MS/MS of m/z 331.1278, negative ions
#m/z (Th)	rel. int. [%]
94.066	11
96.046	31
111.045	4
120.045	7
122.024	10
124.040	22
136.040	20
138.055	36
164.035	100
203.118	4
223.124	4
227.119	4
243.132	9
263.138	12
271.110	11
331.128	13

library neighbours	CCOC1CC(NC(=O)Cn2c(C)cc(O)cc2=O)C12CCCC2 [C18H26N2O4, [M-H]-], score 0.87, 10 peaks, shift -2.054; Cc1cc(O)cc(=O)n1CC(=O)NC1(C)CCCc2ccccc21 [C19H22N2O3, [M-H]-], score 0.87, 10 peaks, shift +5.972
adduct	[M-H]-
neutral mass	332.1348
candidate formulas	C15H19F3N2O3 (+0.9 ppm), C11H18F2N8S (+2.3 ppm), C21H17FN2O (+7.8 ppm), C18H24N2S2 (-9.1 ppm), C13H27ClFO4P (+9.4 ppm); 61 CHNOPSFCl formulas within 10 ppm
formula	C15H19F3N2O3
rdbe	6
smiles	Cc1cc(O)cc(=O)n1CC(=O)NC(C1CCCC1)C(F)(F)F
instrument	Bruker timsTOF Pro 2
collision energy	40 eV
ccs	167.8
